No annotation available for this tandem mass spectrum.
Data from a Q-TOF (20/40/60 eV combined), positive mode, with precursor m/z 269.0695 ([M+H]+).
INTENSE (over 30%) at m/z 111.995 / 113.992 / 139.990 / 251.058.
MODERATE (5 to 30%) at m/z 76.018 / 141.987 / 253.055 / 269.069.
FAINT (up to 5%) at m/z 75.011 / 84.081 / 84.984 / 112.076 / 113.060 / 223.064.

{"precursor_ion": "C12H14ClN2O3+", "fragments": "251.058 C12H12ClN2O2+, 139.990 C6H3ClNO+, 111.995 C5H3ClN+, 76.018 C5H2N+", "neutral_losses": "H2O (water) to 251.058", "formula": "C12H13ClN2O3", "rdbe": "7", "smiles": "O=C(O)C1CCCN(C(=O)c2ccc(Cl)cn2)C1"}
